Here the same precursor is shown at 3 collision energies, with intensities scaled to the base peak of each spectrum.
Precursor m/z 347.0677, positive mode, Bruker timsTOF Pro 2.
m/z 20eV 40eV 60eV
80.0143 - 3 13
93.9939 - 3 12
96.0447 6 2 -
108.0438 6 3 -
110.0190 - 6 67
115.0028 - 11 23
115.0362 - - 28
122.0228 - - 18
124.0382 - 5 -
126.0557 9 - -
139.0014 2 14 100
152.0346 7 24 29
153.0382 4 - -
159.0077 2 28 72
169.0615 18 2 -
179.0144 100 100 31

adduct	[M+H]+
fragments	169.0615 C7H9N2O3+, 152.0346 C7H6NO3+, 139.0014 C7H4FS+, 122.0228 C6H4NO2+
formula	C14H13F3N2O3S
smiles	CC(NC(=O)c1noc2c1COCC2)c1csc(C(F)(F)F)c1
